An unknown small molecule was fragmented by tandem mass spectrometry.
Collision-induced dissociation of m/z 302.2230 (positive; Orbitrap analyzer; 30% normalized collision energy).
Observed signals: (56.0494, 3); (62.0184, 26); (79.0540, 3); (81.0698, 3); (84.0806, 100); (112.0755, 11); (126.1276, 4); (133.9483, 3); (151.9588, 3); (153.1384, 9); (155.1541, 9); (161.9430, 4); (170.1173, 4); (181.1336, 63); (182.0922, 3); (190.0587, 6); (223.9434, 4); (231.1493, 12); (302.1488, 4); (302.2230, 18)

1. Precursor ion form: [M+H]+
2. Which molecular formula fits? C18H27N3O
3. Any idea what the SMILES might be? Cc1ccc(C)c(NC(=O)N2CCCC(N3CCCC3)C2)c1
